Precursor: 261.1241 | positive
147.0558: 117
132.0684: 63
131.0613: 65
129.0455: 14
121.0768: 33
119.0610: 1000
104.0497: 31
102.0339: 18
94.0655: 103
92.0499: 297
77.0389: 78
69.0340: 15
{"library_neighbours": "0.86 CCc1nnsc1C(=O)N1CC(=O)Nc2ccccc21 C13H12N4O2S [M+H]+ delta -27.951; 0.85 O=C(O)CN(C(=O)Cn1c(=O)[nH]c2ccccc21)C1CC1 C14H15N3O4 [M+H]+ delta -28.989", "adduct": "[M+H]+", "neutral_mass": "260.1161", "candidate_formulas": "C14H16N2O3 (+2.8 ppm), C11H20ClF3O (+5.2 ppm), C8H17N6O2P (+6.8 ppm); 18 CHNOPSFCl formulas within 10 ppm", "formula": "C14H16N2O3", "fragments": "147.0558 C8H7N2O+, 119.0610 C7H7N2+, 92.0499 C6H6N+", "groups": "amide; lactam; benzene ring", "smiles": "C(C(=O)N1CC(=O)Nc2ccccc21)C1CCOC1", "instrument": "Bruker timsTOF Pro 2", "collision_energy": "60 eV", "ccs": "157.2"}
